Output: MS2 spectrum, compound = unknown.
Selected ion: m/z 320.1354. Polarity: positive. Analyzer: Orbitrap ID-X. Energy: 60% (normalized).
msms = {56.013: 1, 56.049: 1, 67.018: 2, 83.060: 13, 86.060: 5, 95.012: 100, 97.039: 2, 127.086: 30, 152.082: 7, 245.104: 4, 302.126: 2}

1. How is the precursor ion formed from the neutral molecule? [M+H]+
2. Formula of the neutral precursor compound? C14H17N5O4
3. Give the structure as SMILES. COc1nc(CNC(=O)c2ccoc2)nc(N2CCOCC2)n1
